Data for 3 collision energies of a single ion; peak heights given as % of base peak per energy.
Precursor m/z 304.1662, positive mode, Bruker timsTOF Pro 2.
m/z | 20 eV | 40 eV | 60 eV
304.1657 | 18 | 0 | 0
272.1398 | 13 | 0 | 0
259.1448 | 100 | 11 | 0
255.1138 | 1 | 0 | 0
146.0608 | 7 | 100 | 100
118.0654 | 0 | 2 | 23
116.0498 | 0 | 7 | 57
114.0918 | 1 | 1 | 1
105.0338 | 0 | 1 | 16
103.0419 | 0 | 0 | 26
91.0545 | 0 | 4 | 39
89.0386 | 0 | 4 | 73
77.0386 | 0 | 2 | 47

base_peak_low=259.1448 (C15H19N2O2+); base_peak_high=146.0608 (C9H8NO+)
Question: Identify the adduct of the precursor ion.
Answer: [M+H]+
Question: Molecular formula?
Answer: C16H21N3O3
Question: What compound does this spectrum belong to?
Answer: 1-[(4-cyano-3-methoxyphenyl)methyl]-2-(methoxymethyl)pyrrolidine-2-carboxamide
Question: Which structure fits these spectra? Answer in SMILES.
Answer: COCC1(C(N)=O)CCCN1Cc1ccc(C#N)c(OC)c1
